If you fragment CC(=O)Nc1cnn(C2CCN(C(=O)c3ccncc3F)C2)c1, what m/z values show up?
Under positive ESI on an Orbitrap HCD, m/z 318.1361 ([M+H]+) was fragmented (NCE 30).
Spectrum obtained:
strong (>30%): 124.0191 [C6H3FNO+] 193.0769 [C10H10FN2O+]
medium (5-30%): 126.0660 [C5H8N3O+] 276.1254 [C13H15FN5O+] 318.1355 [C15H17FN5O2+]
weak (<5%): 300.1253 [C15H15FN5O+]
